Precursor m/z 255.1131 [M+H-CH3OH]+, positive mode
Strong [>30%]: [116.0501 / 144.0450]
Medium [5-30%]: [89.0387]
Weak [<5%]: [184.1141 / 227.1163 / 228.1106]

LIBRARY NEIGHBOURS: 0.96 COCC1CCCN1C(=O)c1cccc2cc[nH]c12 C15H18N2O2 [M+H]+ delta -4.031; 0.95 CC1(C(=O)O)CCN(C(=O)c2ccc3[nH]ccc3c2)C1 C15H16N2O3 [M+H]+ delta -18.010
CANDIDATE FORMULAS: C8H20ClFN6O2 (0.0 ppm), C16H18N2O3 (+1.0 ppm), C14H20F2N2S (+1.8 ppm), C10H20F2N2O5 (-7.0 ppm), C14H17F3N2O (+9.6 ppm); 32 CHNOPSFCl formulas within 10 ppm
FORMULA: C16H18N2O3
GROUPS: ester, amide, methoxy, benzene ring, indole
SMILES: COC(=O)C1(NC(=O)c2cccc3cc[nH]c23)CCCC1
INSTRUMENT: Bruker timsTOF Pro 2
COLLISION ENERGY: stepped 20/40/60 eV
CCS: 158.3
